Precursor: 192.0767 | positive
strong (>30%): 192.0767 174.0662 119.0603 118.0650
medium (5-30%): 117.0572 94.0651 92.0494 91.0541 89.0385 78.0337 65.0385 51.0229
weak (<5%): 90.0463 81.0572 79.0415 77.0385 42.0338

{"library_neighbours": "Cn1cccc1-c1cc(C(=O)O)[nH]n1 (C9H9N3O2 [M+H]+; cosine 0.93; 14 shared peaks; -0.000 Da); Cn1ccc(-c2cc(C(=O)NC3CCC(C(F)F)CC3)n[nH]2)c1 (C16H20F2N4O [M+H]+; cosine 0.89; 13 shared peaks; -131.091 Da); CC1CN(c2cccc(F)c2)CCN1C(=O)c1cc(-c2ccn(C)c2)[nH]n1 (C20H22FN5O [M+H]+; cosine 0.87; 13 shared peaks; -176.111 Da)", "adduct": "[M+H]+", "formula": "C9H9N3O2", "fragments": "174.0662 C9H8N3O+; 81.0572 C5H7N+; 78.0337 C5H4N+; 65.0385 C5H5+; 51.0229 C4H3+", "groups": "carboxylic acid, pyrazole", "smiles": "Cn1ccc(-c2cc(C(=O)O)[nH]n2)c1", "instrument": "Orbitrap ID-X, MSn scans merged into one pseudo-MS2", "collision_energy": "merged NCE 15/20/40/45/60"}
